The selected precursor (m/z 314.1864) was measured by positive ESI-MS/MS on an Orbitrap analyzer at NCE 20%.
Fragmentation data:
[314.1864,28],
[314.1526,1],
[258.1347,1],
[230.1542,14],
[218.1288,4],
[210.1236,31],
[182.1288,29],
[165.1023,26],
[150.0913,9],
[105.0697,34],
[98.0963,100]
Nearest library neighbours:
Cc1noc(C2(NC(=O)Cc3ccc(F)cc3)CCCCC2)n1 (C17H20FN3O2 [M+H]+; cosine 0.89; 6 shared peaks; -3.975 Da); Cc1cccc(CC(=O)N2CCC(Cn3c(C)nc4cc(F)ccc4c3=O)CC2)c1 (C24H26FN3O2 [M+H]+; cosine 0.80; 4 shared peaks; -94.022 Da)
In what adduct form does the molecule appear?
[M+H]+
Formulas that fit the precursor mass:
C9H25FN7O2P (0.0 ppm), C18H23N3O2 (+0.3 ppm), C8H21F2N9O2 (+1.6 ppm), C13H26F3N3S (-2.7 ppm); 13 CHNOPSFCl formulas within 5 ppm
What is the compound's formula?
C18H23N3O2
Assign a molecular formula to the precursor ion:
C18H24N3O2+
For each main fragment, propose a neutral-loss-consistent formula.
210.1236 C10H16N3O2+, 182.1288 C9H16N3O+, 165.1023 C9H13N2O+, 105.0697 C8H9+, 98.0963 C6H12N+
Structural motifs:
amide; benzene ring
Suggested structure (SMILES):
Cc1noc(C2(NC(=O)Cc3ccccc3C)CCCCC2)n1
